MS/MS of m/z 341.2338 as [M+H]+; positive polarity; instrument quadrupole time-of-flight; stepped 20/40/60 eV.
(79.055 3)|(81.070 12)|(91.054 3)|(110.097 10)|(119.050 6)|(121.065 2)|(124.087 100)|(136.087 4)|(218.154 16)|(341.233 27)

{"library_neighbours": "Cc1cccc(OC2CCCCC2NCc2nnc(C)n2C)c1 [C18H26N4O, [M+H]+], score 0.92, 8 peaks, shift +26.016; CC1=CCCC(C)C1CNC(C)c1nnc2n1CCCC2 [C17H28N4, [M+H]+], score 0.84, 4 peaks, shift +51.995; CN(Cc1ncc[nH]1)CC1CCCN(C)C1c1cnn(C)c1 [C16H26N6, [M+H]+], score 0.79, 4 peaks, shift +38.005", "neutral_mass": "340.2263", "formula": "C20H28N4O", "precursor_ion": "C20H29N4O+", "fragments": "218.154 C14H20NO+, 124.087 C6H10N3+, 81.070 C6H9+", "smiles": "Cc1cccc(OC2CCCCC2NCc2nnc(C3CC3)n2C)c1"}
